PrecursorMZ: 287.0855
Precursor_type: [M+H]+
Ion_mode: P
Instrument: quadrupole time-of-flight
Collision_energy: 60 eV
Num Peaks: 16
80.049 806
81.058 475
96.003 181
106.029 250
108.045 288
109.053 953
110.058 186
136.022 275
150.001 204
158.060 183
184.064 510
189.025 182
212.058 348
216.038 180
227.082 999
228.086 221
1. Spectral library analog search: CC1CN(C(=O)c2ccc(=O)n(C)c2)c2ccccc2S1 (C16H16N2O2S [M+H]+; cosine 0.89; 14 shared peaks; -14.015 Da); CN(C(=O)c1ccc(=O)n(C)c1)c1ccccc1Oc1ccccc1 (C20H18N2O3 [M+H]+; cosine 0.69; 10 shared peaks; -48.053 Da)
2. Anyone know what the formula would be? C15H14N2O2S
3. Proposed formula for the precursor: C15H15N2O2S+
4. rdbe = 10
5. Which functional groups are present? amide, thioether, benzene ring, pyridine
6. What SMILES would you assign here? Cn1cc(C(=O)N2CCSc3ccccc32)ccc1=O
